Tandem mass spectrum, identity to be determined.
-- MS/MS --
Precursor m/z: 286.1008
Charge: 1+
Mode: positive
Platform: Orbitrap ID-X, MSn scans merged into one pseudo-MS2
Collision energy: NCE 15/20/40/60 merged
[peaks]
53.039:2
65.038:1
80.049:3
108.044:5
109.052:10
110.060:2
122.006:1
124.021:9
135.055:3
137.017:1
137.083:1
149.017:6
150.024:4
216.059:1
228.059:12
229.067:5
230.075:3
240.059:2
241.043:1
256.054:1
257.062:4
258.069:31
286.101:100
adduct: [M+H]+
neutral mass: 285.0936
precursor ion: C15H16N3OS+
formula: C15H15N3OS
rdbe: 10
groups: aniline nitrogen; benzene ring; thiophene; pyrimidine
smiles: CCOc1ccc(Nc2ncnc3sc(C)cc23)cc1
